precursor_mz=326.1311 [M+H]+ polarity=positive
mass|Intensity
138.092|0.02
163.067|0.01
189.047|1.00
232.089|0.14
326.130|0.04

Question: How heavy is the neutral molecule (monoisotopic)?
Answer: 325.1227
Question: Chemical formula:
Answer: C18H16FN3O2
Question: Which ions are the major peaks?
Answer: 232.089 C12H11FN3O+, 189.047 C10H6FN2O+
Question: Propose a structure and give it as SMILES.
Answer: O=C(NCCOc1ccccc1)c1c[nH]nc1-c1ccc(F)cc1
Question: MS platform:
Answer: Bruker timsTOF Pro 2
Question: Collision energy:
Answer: 20 eV
Question: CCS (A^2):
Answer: 179.5
